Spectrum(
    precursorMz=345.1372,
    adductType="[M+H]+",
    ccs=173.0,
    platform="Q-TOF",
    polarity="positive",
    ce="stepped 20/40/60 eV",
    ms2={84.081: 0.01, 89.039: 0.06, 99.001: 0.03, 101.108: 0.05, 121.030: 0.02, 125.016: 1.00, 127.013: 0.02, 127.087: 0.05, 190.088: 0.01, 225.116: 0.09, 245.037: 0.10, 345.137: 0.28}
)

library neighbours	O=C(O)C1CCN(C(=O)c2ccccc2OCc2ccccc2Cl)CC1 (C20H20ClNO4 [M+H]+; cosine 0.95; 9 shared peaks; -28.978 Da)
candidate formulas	C19H21ClN2O2 (+2.2 ppm), C9H22ClFN8OS (-3.1 ppm), C24H21Cl (-9.5 ppm); 72 CHNOPSFCl formulas within 10 ppm
formula	C19H21ClN2O2
fragments	245.037 C14H10ClO2+; 127.087 C6H11N2O+; 125.016 C7H6Cl+; 101.108 C5H13N2+; 89.039 C7H5+
smiles	NCC1CCN(C(=O)c2ccccc2OCc2ccccc2Cl)C1
name	1-(1-{2-[(2-chlorophenyl)methoxy]benzoyl}pyrrolidin-3-yl)methanamine
